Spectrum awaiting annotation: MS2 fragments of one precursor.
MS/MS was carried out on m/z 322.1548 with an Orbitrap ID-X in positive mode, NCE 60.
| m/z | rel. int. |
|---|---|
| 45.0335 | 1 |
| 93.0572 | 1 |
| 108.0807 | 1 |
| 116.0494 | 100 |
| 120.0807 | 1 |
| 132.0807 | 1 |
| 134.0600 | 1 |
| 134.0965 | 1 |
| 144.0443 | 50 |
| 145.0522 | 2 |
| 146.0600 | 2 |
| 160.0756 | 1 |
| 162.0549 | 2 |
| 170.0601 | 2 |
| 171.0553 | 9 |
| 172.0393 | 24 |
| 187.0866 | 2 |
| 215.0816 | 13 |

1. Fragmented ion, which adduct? [M+H]+
2. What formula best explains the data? C19H19N3O2
3. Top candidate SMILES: c12ccccc1c(C(=O)NCCN(C)c1ccccc1)cc(=O)[nH]2
